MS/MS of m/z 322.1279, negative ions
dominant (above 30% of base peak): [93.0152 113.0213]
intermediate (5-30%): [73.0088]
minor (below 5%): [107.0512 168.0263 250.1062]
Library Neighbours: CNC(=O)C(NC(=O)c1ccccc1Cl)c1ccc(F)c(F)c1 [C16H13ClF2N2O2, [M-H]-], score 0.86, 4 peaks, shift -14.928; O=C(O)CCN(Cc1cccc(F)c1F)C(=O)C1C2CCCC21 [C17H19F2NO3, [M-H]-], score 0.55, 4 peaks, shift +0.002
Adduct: [M-H]-
Candidate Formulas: C12H23ClFN5S (+1.6 ppm), C14H23F2NO3S (-4.6 ppm), C17H19F2NO3 (+5.8 ppm), C14H24Cl2FN3 (+6.3 ppm), C9H21N7O4S (-7.4 ppm); 39 CHNOPSFCl formulas within 10 ppm
Formula: C17H19F2NO3
Smiles: O=C(O)CCN(Cc1ccc(F)c(F)c1)C(=O)C1C2CCCC21
Instrument: Bruker timsTOF Pro 2
Collision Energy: 60 eV
Ccs: 180.0
